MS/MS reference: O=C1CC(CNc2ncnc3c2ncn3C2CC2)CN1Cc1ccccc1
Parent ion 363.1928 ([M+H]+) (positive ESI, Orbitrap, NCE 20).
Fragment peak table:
91.0537 (0.16) 336.1817 (0.04) 363.1923 (1.00).
